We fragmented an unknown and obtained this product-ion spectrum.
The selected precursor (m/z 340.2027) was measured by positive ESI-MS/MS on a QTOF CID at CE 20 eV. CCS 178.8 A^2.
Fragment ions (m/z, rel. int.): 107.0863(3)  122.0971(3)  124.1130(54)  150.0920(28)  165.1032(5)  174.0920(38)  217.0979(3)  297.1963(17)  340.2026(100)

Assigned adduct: [M+H]+. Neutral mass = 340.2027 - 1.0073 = 339.1954 Da.
29 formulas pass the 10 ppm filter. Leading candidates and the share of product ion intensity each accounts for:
C17H26FN3O3 -1.2 ppm, 87%
C20H25N3O2 +2.2 ppm, 100%
C15H26ClN7 +4.7 ppm, 89%
C13H22FN9O +6.7 ppm, 100%
Tie-break: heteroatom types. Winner C20H25N3O2 (+2.2 ppm, RDBE 10); runner-up C13H22FN9O needs more element kinds.
Sub-formulas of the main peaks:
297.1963 C19H25N2O+, loss of isocyanic acid (CHNO)
174.0920 C11H12NO+, loss of C9H14N2O
165.1032 C9H13N2O+, loss of C11H13NO
150.0920 C9H12NO+, loss of C11H14N2O
124.1130 C8H14N+, loss of C12H12N2O2
Best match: O=C(NCc1cccc(N2CCCC2=O)c1)N1CC2CC=CCC2C1 [C20H25N3O2]
Some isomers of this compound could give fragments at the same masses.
